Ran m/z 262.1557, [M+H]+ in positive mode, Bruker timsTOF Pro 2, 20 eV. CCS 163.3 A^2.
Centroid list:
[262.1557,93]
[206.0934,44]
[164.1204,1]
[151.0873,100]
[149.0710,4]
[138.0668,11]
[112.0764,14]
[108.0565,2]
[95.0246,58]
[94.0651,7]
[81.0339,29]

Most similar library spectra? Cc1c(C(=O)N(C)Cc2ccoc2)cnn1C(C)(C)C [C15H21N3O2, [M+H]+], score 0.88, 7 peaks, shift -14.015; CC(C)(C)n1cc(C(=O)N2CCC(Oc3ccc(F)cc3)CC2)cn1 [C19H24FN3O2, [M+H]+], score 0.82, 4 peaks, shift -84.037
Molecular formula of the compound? C14H19N3O2
What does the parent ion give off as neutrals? C4H8 (butene) to 206.0934
Index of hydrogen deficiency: 7
Substructure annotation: amide, furan, pyrazole
Structure, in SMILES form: CC(C)(C)n1cc(C(=O)N(C)Cc2ccoc2)cn1
